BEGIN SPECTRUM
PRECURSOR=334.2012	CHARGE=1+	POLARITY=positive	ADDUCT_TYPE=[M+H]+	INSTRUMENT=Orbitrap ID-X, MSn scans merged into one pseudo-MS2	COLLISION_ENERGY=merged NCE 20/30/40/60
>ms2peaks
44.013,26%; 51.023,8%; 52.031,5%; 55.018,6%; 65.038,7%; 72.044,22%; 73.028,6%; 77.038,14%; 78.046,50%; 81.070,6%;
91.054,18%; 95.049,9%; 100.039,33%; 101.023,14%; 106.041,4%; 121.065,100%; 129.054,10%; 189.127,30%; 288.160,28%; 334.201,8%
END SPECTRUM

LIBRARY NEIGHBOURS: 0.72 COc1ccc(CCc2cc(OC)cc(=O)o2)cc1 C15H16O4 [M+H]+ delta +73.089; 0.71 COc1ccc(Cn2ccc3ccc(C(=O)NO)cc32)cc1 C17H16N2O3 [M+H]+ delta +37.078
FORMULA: C19H27NO4
FRAGMENTS: 288.160 C17H22NO3+; 189.127 C13H17O+; 121.065 C8H9O+; 100.039 C4H6NO2+; 78.046 C6H6+
DIAGNOSTIC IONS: 77.038 = phenyl
SMILES: CCOC(=O)CCC(=O)NCC1(c2ccc(OC)cc2)CCCC1
